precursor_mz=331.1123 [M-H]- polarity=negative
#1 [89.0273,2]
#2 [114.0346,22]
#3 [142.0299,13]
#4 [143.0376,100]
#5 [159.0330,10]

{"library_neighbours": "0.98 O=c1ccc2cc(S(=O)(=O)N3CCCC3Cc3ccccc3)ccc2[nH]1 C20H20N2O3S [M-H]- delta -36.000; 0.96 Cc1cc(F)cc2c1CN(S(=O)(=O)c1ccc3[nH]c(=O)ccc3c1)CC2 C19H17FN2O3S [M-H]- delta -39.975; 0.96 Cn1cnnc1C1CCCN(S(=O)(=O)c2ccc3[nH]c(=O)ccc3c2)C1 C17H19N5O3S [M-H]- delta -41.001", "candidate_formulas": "C17H20N2O3S (+0.3 ppm), C25H16O (-1.6 ppm), C14H24ClF3OS (+2.2 ppm), C14H19ClF2N4O (-5.9 ppm), C9H25ClN6OS2 (-7.2 ppm); 72 CHNOPSFCl formulas within 10 ppm", "formula": "C17H20N2O3S", "fragments": "143.0376 C9H5NO-, 142.0299 C9H4NO-, 114.0346 C8H4N-", "smiles": "O=c1ccc2cc(S(=O)(=O)N3CCC(C4CC4)CC3)ccc2[nH]1", "instrument": "Bruker timsTOF Pro 2", "collision_energy": "60 eV", "ccs": "183.5"}
